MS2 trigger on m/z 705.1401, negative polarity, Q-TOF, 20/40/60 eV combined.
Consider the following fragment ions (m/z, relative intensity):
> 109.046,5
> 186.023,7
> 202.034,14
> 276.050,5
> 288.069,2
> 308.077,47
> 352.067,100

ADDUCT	[2M-H]-
FORMULA	C16H16FNO5S
FRAGMENTS	276.050 C14H11FNO2S-, 202.034 C8H9FNO2S-, 109.046 C7H6F-
RDBE	9
SMILES	COc1ccc(C(=O)O)cc1S(=O)(=O)NCCc1ccc(F)cc1
